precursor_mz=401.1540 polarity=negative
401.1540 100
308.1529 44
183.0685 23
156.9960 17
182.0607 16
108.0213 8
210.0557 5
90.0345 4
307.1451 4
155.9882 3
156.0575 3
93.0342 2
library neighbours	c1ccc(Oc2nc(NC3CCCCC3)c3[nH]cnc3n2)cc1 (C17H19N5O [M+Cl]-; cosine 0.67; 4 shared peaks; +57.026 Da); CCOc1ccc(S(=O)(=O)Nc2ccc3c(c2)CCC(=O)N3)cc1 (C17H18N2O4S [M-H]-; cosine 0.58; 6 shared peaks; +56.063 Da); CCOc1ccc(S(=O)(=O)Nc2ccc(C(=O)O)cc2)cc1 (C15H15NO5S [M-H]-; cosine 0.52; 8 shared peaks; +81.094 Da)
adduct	[M-H]-
formula	C21H26N2O4S
smiles	N(C(=O)c1ccccc1NS(=O)(=O)c1ccc(OCC)cc1)C1CCCCC1
instrument	Orbitrap ID-X
collision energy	stepped or merged NCE 20/60
